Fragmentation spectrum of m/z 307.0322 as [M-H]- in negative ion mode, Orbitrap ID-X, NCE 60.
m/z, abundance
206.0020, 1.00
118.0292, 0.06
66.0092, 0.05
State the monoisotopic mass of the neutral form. 308.0402
Molecular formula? C12H12N4O2S2
Write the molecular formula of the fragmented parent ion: C12H11N4O2S2-
Any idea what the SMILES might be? CCCc1nnc(NC2=NS(=O)(=O)c3ccccc32)s1
